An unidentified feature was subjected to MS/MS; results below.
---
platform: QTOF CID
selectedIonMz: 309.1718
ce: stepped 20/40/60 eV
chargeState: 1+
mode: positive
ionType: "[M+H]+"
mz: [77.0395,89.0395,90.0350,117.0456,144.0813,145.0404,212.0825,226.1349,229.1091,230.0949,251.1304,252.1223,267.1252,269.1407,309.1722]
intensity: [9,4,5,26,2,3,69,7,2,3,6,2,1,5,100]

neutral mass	308.1637
fragments	269.1407 C15H17N4O+; 251.1304 C15H15N4+; 212.0825 C12H10N3O+; 77.0395 C6H5+
formula	C18H20N4O
groups	amide; benzene ring
smiles	C=CCN(CC=C)C(=O)c1nc(C2CC2)n(-c2ccccc2)n1
name	5-cyclopropyl-1-phenyl-N,N-bis(prop-2-en-1-yl)-1H-1,2,4-triazole-3-carboxamide
